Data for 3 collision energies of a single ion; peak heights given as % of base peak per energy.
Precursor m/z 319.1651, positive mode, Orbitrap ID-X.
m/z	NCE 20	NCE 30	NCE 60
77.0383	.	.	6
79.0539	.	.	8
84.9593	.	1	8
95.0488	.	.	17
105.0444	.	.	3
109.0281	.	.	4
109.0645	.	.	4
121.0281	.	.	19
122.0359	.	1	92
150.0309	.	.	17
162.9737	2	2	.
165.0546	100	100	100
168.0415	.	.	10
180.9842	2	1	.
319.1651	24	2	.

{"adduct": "[M+H]+", "formula": "C17H22N2O4", "smiles": "COc1cccc(C(=O)N2CCC3(CC2)CNC(=O)C3)c1OC"}
